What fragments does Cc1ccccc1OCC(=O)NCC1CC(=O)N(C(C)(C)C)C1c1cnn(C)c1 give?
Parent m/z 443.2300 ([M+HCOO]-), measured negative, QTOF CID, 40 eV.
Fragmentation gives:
m/z: 107.051 164.070 220.146 232.144 283.157 339.216 339.232 397.229
I(rel): 100 17 43 15 15 41 14 20
ion: [C7H7O-] - [C12H18N3O-] [C13H18N3O-] [C16H19N4O-] - - -
CCS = 202.9
